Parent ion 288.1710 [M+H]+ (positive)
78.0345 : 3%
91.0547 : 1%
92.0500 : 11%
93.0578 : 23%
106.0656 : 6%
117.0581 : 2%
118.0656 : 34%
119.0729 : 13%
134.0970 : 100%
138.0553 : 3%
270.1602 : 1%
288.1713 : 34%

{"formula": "C16H21N3O2", "smiles": "CC(C)c1cc(C(=O)NC(c2ccccn2)C(C)C)no1", "instrument": "Bruker timsTOF Pro 2", "collision_energy": "20/40/60 eV combined", "ccs": "172.8"}
